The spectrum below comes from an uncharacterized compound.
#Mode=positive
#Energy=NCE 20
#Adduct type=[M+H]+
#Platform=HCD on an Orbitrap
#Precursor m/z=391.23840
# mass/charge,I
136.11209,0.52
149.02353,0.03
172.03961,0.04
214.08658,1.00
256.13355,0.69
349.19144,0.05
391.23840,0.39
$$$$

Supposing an [M+H]+ ion, M works out to 391.23840 - 1.0073 = 390.2311 Da.
My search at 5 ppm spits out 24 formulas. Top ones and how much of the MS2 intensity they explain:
C17H32ClFN6O +0.3 ppm, 99%
C12H29F3N8O3 -0.9 ppm, 73%
C25H30N2O2 +1.0 ppm, 99%
C22H31FN2O3 -1.9 ppm, 98%
C15H28F2N8O2 +2.0 ppm, 54%
Coverage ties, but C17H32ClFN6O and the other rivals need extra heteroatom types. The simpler C25H30N2O2 is right (+1.0 ppm; RDBE 12).
Which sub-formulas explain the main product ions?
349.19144 C22H25N2O2+, loss of propene (C3H6)
256.13355 C16H18NO2+, loss of C9H13N
214.08658 C13H12NO2+, loss of C12H19N
136.11209 C9H14N+, loss of C16H17NO2
Bond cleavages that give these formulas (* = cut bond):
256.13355 *C(=O)C(C#N)=Cc1cc(C(C)C)c(O)c(C(C)C)c1
136.11209 *NCCCc1ccccc1
The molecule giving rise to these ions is c1(O)c(C(C)C)cc(C=C(C#N)C(=O)NCCCc2ccccc2)cc1C(C)C (C25H30N2O2).
Class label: Phenylpropanoids and polyketides > Cinnamic acids and derivatives > Hydroxycinnamic acids and derivatives
